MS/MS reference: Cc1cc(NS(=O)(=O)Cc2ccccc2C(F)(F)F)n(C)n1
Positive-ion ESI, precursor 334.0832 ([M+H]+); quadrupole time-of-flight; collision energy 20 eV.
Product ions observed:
334.084	999
270.122	521
111.079	319
159.042	154
158.039	111
110.071	88
314.077	78
250.114	41
137.041	20
CCS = 165.5
